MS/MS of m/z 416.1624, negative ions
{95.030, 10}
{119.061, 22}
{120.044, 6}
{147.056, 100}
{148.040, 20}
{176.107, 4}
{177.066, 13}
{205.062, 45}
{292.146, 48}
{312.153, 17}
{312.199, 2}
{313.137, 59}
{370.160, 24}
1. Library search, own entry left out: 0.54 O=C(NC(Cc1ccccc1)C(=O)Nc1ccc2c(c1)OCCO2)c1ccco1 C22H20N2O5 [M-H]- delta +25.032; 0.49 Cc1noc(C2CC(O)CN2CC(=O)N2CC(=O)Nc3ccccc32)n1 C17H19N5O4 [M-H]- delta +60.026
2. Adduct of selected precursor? [M+HCOO]-
3. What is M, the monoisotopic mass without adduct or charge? 371.1645
4. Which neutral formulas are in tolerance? C13H30N3O5PS (-0.5 ppm), C17H26ClF4NO (+0.8 ppm), C20H22FN3O3 (-0.9 ppm), C16H26F4NO2P (+1.3 ppm); 72 CHNOPSFCl formulas within 10 ppm
5. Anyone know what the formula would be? C20H22FN3O3
6. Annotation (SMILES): C(Oc1cccc(CNC(=O)N2CCCC2c2cccc(F)c2)c1)C(N)=O
7. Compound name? N-{[3-(carbamoylmethoxy)phenyl]methyl}-2-(3-fluorophenyl)pyrrolidine-1-carboxamide
8. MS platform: Bruker timsTOF Pro 2
9. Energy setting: 40 eV
10. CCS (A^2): 195.4
